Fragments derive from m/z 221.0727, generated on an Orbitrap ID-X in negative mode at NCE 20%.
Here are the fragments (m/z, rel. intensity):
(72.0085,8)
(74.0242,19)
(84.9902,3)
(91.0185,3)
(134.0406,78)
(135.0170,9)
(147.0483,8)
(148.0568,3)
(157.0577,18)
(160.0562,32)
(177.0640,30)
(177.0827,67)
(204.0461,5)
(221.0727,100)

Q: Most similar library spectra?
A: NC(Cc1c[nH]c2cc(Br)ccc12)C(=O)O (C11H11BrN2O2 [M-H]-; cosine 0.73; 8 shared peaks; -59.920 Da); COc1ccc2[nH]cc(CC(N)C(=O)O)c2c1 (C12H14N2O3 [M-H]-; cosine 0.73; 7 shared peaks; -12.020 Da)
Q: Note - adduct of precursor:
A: [M-H]-
Q: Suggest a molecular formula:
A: C11H11FN2O2
Q: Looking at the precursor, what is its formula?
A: C11H10FN2O2-
Q: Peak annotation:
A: 177.0827 C10H10FN2-, 160.0562 C10H7FN-, 134.0406 C8H5FN-
Q: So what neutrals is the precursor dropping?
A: CO2 (carbon dioxide) to 177.0827
Q: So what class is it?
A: Organoheterocyclic compounds > Indoles and derivatives
Q: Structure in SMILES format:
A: NC(Cc1c[nH]c2cc(F)ccc12)C(=O)O
Q: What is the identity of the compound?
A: 6-Fluoro-DL-tryptophan
